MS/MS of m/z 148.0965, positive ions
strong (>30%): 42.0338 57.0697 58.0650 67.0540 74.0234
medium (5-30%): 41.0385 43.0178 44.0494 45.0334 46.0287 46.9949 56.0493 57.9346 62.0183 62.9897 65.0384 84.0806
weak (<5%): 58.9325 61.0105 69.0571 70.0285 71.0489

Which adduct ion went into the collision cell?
[M+H]+
Neutral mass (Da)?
147.0895
What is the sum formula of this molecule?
C6H13NO3
m/z 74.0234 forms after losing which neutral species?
C4H10O
Superclass/class:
Carboxylic acids and derivatives / Amino acids, peptides, and analogues
Which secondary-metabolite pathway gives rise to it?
Amino acids and Peptides / Small peptides / Aminoacids
Propose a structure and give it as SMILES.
CC(O)C(C)C(N)C(=O)O
Assigned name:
Hydroxyisoleucine
Reported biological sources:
Trigonella foenum-graecum
MS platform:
Orbitrap ID-X
Energy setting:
NCE 60%
